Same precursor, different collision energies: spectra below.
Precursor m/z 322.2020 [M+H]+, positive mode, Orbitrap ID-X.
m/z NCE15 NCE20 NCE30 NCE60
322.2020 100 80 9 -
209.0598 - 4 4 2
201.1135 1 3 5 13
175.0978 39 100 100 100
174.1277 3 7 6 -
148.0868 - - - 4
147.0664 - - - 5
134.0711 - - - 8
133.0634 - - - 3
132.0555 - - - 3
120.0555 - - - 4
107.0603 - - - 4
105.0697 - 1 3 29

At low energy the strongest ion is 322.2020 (C19H24N5+), but at high energy 175.0978 (C9H11N4+) outgrows it.
For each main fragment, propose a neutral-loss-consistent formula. 201.1135 C11H13N4+, 175.0978 C9H11N4+, 105.0697 C8H9+. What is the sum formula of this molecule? C19H23N5. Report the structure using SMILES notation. Cc1cc2c(N3CCN(CCc4ccccc4)CC3)nccn2n1.
